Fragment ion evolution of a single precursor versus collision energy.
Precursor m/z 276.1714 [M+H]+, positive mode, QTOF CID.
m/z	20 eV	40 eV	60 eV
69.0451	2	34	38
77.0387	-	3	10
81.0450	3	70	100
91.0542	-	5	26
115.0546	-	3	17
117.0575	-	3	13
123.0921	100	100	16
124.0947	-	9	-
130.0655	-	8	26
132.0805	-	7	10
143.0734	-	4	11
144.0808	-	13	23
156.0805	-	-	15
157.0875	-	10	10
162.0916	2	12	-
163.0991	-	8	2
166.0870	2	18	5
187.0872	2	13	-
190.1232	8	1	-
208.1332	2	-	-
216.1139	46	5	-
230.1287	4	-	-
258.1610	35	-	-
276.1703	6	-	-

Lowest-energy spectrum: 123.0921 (C7H11N2+) on top. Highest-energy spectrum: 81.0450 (C4H5N2+) on top.
Question: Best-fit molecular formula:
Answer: C15H21N3O2
Question: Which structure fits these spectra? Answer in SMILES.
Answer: CC(CCn1cccn1)Nc1cc(CO)cc(CO)c1
